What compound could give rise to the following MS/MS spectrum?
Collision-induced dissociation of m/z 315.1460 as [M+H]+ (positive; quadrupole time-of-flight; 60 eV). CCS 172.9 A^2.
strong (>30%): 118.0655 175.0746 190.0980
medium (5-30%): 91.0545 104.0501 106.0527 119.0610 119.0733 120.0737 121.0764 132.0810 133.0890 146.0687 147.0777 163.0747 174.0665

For [M+H]+ the neutral molecule weighs 315.1460 - 1.0073 = 314.1387.
Got 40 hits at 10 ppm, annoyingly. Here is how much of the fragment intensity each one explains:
C13H19FN4O4 -1.0 ppm, 94%
C16H18N4O3 +2.7 ppm, 96%
C10H19N8O2P +5.9 ppm, 94%
C9H15FN10O2 +7.6 ppm, 94%
C13H22N4O3S -8.1 ppm, 94%
Coverage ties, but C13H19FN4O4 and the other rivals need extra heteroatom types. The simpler C16H18N4O3 is right (+2.7 ppm; RDBE 10).
Consistent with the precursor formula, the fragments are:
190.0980 C10H12N3O+, loss of C6H7NO2
174.0665 C9H8N3O+, loss of C7H11NO2
104.0501 C7H6N+, loss of C9H13N3O3
Proposed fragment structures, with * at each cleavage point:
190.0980 *Cc1c(C)nc2c(c1C)c(=O)[nH]n2C
174.0665 *c1c(C)nc2c(c1C)c(=O)[nH]n2C
In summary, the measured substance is Cc1nc2c(c(C)c1CNC(=O)Cc1ccco1)c(=O)[nH]n2C, of composition C16H18N4O3.
